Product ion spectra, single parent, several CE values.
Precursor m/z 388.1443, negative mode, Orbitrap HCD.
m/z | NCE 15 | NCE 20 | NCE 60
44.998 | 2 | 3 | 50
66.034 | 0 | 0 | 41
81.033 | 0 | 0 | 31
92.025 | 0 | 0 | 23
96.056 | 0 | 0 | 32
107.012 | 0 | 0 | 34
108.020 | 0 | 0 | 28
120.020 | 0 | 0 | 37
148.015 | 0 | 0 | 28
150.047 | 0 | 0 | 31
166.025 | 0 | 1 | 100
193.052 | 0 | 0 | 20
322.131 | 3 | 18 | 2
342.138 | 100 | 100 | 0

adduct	[M+HCOO]-
formula	C14H19F2N5O3
smiles	O=C(Cn1cc(NC(=O)N2CCC(F)(F)C2)cn1)N1CCOCC1
